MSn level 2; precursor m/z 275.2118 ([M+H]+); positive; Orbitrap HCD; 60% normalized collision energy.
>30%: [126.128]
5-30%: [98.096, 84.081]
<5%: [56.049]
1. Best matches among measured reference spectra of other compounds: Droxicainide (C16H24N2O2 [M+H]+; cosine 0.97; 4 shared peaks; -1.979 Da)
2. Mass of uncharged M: 274.2045
3. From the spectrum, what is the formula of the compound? C17H26N2O
4. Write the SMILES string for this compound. CCCN1CCCCC1C(=O)Nc1c(C)cccc1C
5. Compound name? Ropivacaine
